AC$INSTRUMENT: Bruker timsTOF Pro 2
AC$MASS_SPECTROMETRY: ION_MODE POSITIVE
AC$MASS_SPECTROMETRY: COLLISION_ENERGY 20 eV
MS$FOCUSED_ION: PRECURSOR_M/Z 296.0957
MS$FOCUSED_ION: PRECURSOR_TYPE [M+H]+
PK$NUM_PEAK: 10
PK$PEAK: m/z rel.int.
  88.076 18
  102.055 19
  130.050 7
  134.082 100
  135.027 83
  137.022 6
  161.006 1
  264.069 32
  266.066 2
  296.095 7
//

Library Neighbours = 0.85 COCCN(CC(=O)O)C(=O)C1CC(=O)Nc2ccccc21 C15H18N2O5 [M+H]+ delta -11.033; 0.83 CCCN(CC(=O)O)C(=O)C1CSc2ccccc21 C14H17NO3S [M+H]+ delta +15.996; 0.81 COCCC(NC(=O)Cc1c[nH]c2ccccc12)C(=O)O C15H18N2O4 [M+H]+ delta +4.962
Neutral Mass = 295.0878
Formula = C14H17NO4S
Precursor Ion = C14H18NO4S+
Fragments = 264.069 C13H14NO3S+; 137.022 C7H5O3+; 135.027 C8H7S+; 134.082 C5H12NO3+; 130.050 C5H8NO3+; 102.055 C4H8NO2+; 88.076 C4H10NO+
Neutral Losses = CH4O (methanol) to 264.069
Smiles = COCCN(CC(=O)O)C(=O)C1CSc2ccccc21
Name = 2-[1-(2,3-dihydro-1-benzothiophen-3-yl)-N-(2-methoxyethyl)formamido]acetic acid
